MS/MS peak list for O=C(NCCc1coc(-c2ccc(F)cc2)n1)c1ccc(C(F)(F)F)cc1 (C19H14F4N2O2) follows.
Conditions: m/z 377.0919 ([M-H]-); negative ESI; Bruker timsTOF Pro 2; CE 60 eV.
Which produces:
107.0234 2 C5H3N2O-
135.0252 29 C8H4FO-
145.0272 100 C7H4F3-
170.0206 5 C8H3F3N-
Collision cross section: 191.0
